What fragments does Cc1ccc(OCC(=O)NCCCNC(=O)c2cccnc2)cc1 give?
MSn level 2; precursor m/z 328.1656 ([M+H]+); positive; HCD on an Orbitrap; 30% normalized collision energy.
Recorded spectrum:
58.0651 ... 3
98.0838 ... 12
99.0678 ... 8
106.0287 ... 30
121.0648 ... 11
135.0553 ... 6
149.0710 ... 7
163.0866 ... 100
192.1132 ... 4
205.1337 ... 56
206.1178 ... 69
310.1547 ... 2
328.1659 ... 25
